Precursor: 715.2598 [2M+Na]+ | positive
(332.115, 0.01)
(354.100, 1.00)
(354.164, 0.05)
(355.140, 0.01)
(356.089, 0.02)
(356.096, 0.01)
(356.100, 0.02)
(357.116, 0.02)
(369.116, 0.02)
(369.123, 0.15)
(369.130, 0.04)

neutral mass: 346.1351
formula: C18H22N2O3S
instrument: Bruker timsTOF Pro 2
collision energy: 60 eV
ccs: 268.4
